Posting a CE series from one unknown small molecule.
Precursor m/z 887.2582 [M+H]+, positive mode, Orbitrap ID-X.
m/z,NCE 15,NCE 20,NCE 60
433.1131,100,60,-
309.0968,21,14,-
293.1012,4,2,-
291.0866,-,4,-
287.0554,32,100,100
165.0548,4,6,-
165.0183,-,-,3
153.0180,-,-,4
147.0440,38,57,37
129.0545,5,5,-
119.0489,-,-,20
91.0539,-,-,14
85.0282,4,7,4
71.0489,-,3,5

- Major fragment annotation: 433.1131 C21H21O10+, 147.0440 C9H7O2+, 119.0489 C8H7O+, 91.0539 C7H7+
- So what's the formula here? C42H46O21
- So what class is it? Phenylpropanoids and polyketides > Flavonoids > Flavonoid glycosides
- Structure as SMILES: CC1OC(OCC2OC(Oc3c(-c4ccc(O)cc4)oc4cc(OC5OC(C)C(O)C(O)C5O)cc(O)c4c3=O)C(O)C(O)C2OC(=O)C=Cc2ccc(O)cc2)C(O)C(O)C1O
